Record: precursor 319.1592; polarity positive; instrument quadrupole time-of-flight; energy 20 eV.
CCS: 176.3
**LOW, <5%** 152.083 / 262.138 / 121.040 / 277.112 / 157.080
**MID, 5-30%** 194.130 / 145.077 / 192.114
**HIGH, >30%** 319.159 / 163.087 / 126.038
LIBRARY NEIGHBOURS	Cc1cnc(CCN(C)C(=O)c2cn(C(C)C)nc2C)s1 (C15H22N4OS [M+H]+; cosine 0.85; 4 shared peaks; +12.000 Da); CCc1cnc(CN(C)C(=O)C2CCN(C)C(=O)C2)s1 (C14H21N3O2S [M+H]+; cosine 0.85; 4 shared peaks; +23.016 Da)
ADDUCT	[M+H]+
FORMULA	C16H22N4OS
FRAGMENTS	194.130 C10H16N3O+, 192.114 C10H14N3O+, 163.087 C9H11N2O+, 152.083 C7H10N3O+, 145.077 C9H9N2+, 126.038 C6H8NS+
SMILES	CCc1ncc(CN(C)C(=O)c2cccnc2NC(C)C)s1
NAME	N-[(2-ethyl-1,3-thiazol-5-yl)methyl]-N-methyl-2-[(propan-2-yl)amino]pyridine-3-carboxamide
